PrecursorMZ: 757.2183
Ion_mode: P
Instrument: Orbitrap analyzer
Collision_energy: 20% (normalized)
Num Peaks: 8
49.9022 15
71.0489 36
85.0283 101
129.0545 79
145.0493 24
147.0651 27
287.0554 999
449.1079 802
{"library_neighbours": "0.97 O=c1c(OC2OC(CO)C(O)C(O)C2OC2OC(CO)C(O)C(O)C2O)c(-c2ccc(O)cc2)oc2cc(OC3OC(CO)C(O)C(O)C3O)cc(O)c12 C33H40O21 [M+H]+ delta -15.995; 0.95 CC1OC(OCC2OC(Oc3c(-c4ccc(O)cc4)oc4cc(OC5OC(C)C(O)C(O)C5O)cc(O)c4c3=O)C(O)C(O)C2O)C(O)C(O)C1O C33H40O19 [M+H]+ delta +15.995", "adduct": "[M+H]+", "formula": "C33H40O20", "fragments": "449.1079 C21H21O11+, 287.0554 C15H11O6+, 85.0283 C4H5O2+", "class": "Phenylpropanoids and polyketides > Flavonoids > Flavonoid glycosides", "np_class": "Shikimates and Phenylpropanoids; Flavonoids; Flavonols", "groups": "phenol, alcohol, glycoside, benzene ring", "smiles": "CC1OC(OC2C(Oc3c(-c4ccc(O)cc4)oc4cc(OC5OC(CO)C(O)C(O)C5O)cc(O)c4c3=O)OC(CO)C(O)C2O)C(O)C(O)C1O", "name": "Kaempferol 3-O-neohesperidoside 7-O-glucoside"}
